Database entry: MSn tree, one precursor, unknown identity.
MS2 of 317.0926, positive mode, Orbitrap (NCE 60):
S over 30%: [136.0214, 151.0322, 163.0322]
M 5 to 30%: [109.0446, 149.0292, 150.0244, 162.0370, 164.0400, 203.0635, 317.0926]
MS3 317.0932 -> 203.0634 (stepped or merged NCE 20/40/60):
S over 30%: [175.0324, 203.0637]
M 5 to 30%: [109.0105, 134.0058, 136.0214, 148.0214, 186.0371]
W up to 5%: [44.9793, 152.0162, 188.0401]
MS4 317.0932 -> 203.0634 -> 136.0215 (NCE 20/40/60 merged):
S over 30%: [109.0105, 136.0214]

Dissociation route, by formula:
C14H16F3N2OS+ -(C3H5F3O)-> C11H11N2S+ -(C4H5N)-> C7H6NS+
1. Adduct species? [M+H]+
2. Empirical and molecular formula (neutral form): C14H15F3N2OS
3. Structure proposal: OC(C1CCN(c2nc3ccccc3s2)CC1)C(F)(F)F
